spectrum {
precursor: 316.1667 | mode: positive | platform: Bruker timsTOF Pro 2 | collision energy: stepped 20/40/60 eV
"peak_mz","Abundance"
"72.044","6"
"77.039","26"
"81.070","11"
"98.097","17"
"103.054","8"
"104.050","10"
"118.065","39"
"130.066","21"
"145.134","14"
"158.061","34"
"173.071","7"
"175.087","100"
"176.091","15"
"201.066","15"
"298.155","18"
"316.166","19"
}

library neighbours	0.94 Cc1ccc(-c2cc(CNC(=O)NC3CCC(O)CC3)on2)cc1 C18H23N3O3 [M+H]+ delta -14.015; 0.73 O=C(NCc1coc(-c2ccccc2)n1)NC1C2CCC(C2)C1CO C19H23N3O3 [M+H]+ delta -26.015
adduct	[M+H]+
neutral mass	315.1583
formula	C17H21N3O3
fragments	175.087 C10H11N2O+; 158.061 C10H8NO+; 118.065 C8H8N+
smiles	O=C(NCc1cc(-c2ccccc2)no1)NC1CCC(O)CC1
name	1-(4-hydroxycyclohexyl)-3-[(3-phenyl-1,2-oxazol-5-yl)methyl]urea
